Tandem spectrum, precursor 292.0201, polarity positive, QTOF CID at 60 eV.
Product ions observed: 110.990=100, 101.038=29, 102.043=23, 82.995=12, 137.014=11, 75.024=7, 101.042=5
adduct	[M+H-H2O]+
formula	C14H12ClNO3S
rdbe	9
groups	carboxylic acid, amide, benzene ring, thiophene, aryl chloride
smiles	O=C(O)CC(NC(=O)c1ccsc1)c1ccccc1Cl
